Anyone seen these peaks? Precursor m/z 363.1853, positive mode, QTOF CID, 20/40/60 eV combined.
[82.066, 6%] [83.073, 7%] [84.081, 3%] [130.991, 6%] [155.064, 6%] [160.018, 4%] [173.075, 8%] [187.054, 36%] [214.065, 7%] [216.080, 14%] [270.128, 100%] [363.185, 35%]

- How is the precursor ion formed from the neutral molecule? [M+H]+
- Which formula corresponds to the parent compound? C18H26N4O2S
- Peak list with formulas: 270.128 C12H20N3O2S+, 216.080 C8H14N3O2S+, 187.054 C7H11N2O2S+, 160.018 C4H6N3O2S+, 155.064 C7H11N2S+, 130.991 C3H3N2O2S+, 83.073 C5H9N+, 82.066 C5H8N+
- Product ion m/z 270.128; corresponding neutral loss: C6H7N
- Do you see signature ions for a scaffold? 84.081 = tetrahydropyridinium (piperidine type)
- What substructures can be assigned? aniline nitrogen, sulfonamide, benzene ring, piperidine, imidazole
- Deduced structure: CC(C)Cn1cnc(S(=O)(=O)N2CCCC(Nc3ccccc3)C2)c1
